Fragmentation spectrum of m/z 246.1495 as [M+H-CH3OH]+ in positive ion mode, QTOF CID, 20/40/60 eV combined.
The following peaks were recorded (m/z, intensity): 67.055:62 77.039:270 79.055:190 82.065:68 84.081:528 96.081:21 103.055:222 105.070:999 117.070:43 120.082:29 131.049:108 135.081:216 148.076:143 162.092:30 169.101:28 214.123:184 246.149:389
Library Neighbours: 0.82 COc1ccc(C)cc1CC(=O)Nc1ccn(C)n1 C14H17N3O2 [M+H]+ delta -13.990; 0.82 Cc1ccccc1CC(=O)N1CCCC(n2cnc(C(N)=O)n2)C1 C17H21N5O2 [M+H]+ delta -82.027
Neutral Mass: 277.1678
Candidate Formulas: C13H24FNO4 (-1.8 ppm), C16H23NO3 (+2.3 ppm), C14H20FN5 (-6.6 ppm); 9 CHNOPSFCl formulas within 10 ppm
Formula: C16H23NO3
Fragments: 135.081 C9H11O+, 105.070 C8H9+, 103.055 C8H7+, 84.081 C5H10N+, 77.039 C6H5+
Smiles: COCc1cccc(CC(=O)NC2CCC2COC)c1
